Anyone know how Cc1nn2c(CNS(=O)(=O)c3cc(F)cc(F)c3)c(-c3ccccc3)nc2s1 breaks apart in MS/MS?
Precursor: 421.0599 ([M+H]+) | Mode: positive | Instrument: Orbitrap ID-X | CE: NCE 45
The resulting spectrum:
INTENSE [>30%]: [187.0322, 228.0591 [C12H10N3S+]]
MODERATE [5-30%]: [202.0433 [C10H8N3S+], 203.0511, 214.1091, 216.0591 [C11H10N3S+], 421.0605 [C18H15F2N4O2S2+]]
FAINT [<5%]: [146.0592, 176.9810, 215.1117]
